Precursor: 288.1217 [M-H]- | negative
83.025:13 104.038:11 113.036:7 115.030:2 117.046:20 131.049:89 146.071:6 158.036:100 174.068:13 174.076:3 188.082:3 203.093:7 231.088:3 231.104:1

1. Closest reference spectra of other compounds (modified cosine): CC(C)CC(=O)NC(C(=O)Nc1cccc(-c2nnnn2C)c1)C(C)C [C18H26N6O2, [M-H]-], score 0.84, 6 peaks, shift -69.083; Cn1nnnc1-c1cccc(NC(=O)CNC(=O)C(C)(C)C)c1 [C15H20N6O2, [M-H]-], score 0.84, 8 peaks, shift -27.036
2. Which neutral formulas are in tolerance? C12H15N7O2 (+0.9 ppm), C7H18F3N7S (-2.3 ppm), C11H19F4NO3 (-3.9 ppm), C14H21F2NOS (-7.7 ppm), C12H17F6N (+8.5 ppm); 25 CHNOPSFCl formulas within 10 ppm
3. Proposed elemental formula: C12H15N7O2
4. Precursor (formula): C12H14N7O2-
5. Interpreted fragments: 117.046 C7H5N2-; 113.036 C4H5N2O2-; 83.025 C3H3N2O-
6. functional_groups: amide; primary amine; benzene ring
7. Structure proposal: Cn1nnnc1-c1cccc(NC(=O)CNC(=O)CN)c1
8. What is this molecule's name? 2-amino-N-({[3-(1-methyl-1H-1,2,3,4-tetrazol-5-yl)phenyl]carbamoyl}methyl)acetamide
9. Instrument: Bruker timsTOF Pro 2
10. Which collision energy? 40 eV
11. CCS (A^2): 170.3
